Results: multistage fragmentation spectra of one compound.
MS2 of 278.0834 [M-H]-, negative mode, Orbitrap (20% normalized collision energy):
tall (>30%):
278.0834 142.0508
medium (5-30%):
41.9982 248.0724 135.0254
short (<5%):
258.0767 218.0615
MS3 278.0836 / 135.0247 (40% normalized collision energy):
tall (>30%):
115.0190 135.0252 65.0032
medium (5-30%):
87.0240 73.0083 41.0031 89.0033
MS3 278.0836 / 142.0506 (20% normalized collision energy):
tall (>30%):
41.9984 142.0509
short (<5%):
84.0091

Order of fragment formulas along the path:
C14H13FNO4-, minus C6H9NO3 gives C8H4FO-
C14H13FNO4-, minus C8H5FO gives C6H8NO3-
formula: C14H14FNO4
smiles: O=C(NC1(CO)CCOC1)c1cc(F)cc2ccoc12
